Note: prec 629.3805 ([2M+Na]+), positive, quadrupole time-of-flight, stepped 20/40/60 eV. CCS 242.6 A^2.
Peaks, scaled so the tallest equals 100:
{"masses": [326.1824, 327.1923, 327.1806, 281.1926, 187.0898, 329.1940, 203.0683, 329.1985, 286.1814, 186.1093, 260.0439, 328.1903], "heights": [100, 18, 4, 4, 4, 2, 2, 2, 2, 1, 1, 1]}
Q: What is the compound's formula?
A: C17H25N3O2
Q: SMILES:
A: c1cccc(N2CCC(NC(=O)CC3(O)CCCCC3)C2)n1
